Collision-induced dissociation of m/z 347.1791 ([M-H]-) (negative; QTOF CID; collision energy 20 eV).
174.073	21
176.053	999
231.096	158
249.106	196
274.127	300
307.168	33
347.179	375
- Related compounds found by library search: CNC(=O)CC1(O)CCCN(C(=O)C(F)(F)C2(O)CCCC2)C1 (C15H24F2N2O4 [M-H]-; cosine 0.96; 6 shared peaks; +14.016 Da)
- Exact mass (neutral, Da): 348.1861
- MolecularFormula: C16H26F2N2O4
- Proposed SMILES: CNC(=O)CC1(O)CCCN(C(=O)C(F)(F)C2(O)CCCCC2)C1
